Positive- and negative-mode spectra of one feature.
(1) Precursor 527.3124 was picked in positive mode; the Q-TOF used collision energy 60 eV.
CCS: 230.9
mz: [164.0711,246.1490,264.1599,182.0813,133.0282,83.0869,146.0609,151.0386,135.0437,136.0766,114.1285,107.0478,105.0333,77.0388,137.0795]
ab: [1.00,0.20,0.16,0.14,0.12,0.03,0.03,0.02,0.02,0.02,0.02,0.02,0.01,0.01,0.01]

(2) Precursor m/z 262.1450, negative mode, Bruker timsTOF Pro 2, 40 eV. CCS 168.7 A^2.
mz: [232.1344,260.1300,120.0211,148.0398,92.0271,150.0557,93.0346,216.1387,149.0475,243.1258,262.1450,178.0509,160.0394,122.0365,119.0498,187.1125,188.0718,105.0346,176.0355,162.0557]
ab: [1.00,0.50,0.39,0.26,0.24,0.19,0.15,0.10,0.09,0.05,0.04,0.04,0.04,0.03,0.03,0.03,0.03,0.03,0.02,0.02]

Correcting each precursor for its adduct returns 263.1526 from 527.3124 as [2M+H]+, 263.1523 from 262.1450 as [M-H]-.
Identify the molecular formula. C15H21NO3
Assign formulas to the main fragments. from the [M-H]- precursor, 232.1344 C14H18NO2-, 150.0557 C8H8NO2-, 148.0398 C8H6NO2-, 120.0211 C7H4O2-, 92.0271 C6H4O-
Connectivity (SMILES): CN(C(=O)c1ccc(O)c(CO)c1)C1CCCCC1
Common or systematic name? N-cyclohexyl-4-hydroxy-3-(hydroxymethyl)-N-methylbenzamide
